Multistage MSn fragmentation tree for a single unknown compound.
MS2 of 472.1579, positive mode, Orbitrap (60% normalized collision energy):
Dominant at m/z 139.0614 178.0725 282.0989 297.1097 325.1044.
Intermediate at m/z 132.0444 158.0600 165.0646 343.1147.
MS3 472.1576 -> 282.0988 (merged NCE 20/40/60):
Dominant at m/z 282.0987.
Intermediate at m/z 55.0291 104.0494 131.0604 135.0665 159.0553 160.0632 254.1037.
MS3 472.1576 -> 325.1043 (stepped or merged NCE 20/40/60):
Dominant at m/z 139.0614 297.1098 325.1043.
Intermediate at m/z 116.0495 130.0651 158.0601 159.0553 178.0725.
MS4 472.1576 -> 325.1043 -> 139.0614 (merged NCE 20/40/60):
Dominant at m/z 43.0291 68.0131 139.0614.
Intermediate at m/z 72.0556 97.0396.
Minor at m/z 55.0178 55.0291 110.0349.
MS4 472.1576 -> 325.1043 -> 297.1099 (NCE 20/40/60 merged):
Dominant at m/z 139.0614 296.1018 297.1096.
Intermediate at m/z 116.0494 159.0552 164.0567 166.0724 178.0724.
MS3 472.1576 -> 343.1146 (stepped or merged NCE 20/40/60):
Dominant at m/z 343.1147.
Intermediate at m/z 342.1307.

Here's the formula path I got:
C20H22N7O7+ -(C6H10N2O5)-> C14H12N5O2+
C20H22N7O7+ -(C5H9NO4)-> C15H13N6O3+ -(C10H6N2O2)-> C5H7N4O+
C20H22N7O7+ -(C5H9NO4)-> C15H13N6O3+ -(CO)-> C14H13N6O2+
C20H22N7O7+ -(C5H7NO3)-> C15H15N6O4+
ADDUCT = [M+H]+
FORMULA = C20H21N7O7
SMILES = Nc1nc(=O)c2c([nH]1)NCC1CN(c3ccc(C(=O)NC(CCC(=O)O)C(=O)O)cc3)C(=O)N21
